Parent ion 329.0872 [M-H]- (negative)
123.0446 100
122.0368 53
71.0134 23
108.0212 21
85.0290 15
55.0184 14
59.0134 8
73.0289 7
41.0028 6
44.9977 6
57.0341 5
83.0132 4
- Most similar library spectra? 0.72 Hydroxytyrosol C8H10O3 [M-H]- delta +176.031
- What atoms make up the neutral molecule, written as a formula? C14H18O9
- Peak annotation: 123.0446 C7H7O2-; 122.0368 C7H6O2-; 108.0212 C6H4O2-; 85.0290 C4H5O2-; 73.0289 C3H5O2-; 71.0134 C3H3O2-; 59.0134 C2H3O2-; 55.0184 C3H3O-
- What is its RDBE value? 6
- SMILES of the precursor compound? O=C(O)Cc1cc(O)ccc1OC1OC(CO)C(O)C(O)C1O
- What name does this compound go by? Phaseoloidin
- Most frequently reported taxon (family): Fabaceae
- Which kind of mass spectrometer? Orbitrap ID-X
- Which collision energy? NCE 60
